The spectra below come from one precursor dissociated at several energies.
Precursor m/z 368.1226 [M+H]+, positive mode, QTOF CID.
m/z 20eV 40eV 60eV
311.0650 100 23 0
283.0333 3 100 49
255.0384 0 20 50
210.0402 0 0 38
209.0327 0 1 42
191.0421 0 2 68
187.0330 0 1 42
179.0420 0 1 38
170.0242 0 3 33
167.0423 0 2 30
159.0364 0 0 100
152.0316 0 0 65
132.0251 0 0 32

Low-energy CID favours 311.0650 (C14H10F3N2O3+), whereas high-energy CID favours 159.0364 (C6H5F2N2O+).
Fragments: 311.0650 C14H10F3N2O3+; 283.0333 C12H6F3N2O3+; 255.0384 C11H6F3N2O2+; 210.0402 C10H5F3N2+; 209.0327 C10H4F3N2+; 191.0421 C10H5F2N2+; 167.0423 C5H6F3N2O+; 159.0364 C6H5F2N2O+
Formula: C17H16F3N3O3
Smiles: CCOC(=O)c1cnn(-c2ccc(C(=O)NC3CC3)cc2)c1C(F)(F)F
